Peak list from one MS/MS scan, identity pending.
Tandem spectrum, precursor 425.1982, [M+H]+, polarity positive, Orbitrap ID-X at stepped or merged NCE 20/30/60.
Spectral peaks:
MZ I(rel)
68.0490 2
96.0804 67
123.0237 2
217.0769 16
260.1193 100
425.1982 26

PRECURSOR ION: C23H26FN4O3+
FRAGMENTS: 260.1193 C14H15FN3O+, 217.0769 C12H10FN2O+, 96.0804 C6H10N+
FORMULA: C23H25FN4O3
RDBE: 13
SMILES: c1(F)ccc(-c2nnc(C3CCN(CC(=O)Nc4ccccc4OCC)CC3)o2)cc1
